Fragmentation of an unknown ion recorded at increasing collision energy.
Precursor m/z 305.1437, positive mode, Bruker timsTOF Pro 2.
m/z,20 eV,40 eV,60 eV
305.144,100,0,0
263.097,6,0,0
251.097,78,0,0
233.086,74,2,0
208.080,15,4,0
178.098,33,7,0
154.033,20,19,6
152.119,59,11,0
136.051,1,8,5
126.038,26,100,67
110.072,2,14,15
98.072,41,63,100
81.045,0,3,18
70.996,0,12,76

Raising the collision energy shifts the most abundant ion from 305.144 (C15H21N4OS+) to 98.072 (C4H8N3+).
1. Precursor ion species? [M+H]+
2. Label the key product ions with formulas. 251.097 C11H15N4OS+; 233.086 C11H13N4S+; 178.098 C9H12N3O+; 154.033 C7H8NOS+; 152.119 C8H14N3+; 126.038 C6H8NS+; 110.072 C5H8N3+; 98.072 C4H8N3+
3. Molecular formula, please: C15H20N4OS
4. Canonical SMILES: n1(CC2CC2)ncc(C)c1NC(=O)Cc1csc(CC)n1
5. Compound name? N-[1-(cyclopropylmethyl)-4-methyl-1H-pyrazol-5-yl]-2-(2-ethyl-1,3-thiazol-4-yl)acetamide
